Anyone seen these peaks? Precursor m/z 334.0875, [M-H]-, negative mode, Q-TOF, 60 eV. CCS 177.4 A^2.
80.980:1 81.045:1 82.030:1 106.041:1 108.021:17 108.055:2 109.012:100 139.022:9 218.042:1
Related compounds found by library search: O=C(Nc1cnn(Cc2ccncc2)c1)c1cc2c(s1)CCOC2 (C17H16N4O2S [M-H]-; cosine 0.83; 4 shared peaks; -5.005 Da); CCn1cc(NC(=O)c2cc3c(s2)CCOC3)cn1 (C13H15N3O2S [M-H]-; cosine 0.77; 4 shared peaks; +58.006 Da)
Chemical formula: C15H17N3O4S
Give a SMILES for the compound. CC(C)(C(=O)O)n1cc(NC(=O)c2cc3c(s2)CCOC3)cn1
